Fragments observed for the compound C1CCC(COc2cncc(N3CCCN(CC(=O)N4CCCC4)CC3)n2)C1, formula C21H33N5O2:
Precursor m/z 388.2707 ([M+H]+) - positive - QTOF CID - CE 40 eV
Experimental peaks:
289.203:17[C16H25N4O+] 246.161:7[C14H20N3O+] 234.160:5[C13H20N3O+] 207.125:35[C10H15N4O+] 178.098:3[C9H12N3O+] 169.134:3[C9H17N2O+] 164.083:100[C8H10N3O+] 162.067:3[C8H8N3O+] 152.082:7[C7H10N3O+] 150.067:3[C7H8N3O+] 138.067:14[C6H8N3O+] 84.081:3[C5H10N+] 72.081:3[C4H10N+]
Ion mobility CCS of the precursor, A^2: 198.7
